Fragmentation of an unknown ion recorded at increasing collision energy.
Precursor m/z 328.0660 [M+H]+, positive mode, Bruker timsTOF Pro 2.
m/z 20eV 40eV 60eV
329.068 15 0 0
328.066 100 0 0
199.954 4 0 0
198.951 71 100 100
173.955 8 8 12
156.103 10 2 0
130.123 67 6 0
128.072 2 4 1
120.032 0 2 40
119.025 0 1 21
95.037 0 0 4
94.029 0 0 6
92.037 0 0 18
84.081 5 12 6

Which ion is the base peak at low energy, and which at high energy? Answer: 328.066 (C13H19BrN3O2+) and 198.951 (C6H4BrN2O+), respectively.
Formula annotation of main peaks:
198.951 C6H4BrN2O+, 130.123 C7H16NO+, 120.032 C6H4N2O+, 119.025 C6H3N2O+, 92.037 C5H4N2+, 84.081 C5H10N+
Which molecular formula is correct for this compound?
C13H18BrN3O2
Structure, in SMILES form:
CCOCC1CCN(C(=O)Nc2ccncc2Br)C1
